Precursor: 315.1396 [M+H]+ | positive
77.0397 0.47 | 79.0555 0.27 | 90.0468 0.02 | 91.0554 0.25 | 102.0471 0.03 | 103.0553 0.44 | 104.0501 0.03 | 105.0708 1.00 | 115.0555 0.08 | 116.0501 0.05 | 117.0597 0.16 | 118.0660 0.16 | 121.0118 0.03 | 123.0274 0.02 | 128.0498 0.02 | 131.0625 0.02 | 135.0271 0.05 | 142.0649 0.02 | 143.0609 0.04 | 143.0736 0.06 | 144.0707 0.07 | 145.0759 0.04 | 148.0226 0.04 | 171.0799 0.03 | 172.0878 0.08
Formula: C15H18N6S
Fragments: 105.0708 C8H9+, 103.0553 C8H7+, 77.0397 C6H5+
Diagnostic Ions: 91.0554 = benzyl/tropylium; 77.0397 = phenyl
Smiles: CC(C)c1nsc(NCc2cccc(Cn3cncn3)c2)n1
Instrument: Bruker timsTOF Pro 2
Collision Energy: 60 eV
